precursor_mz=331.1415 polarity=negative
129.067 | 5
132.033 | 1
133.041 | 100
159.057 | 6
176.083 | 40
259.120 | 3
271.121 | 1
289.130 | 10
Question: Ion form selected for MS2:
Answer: [M-H]-
Question: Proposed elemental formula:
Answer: C16H20N4O4
Question: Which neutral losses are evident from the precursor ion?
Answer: C2H2O (ketene) to 289.130
Question: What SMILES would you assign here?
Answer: CC(=O)N1CCOCC1C(=O)NCCn1c(=O)[nH]c2ccccc21
Question: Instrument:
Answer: Bruker timsTOF Pro 2
Question: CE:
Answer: 40 eV
Question: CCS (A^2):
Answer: 176.4
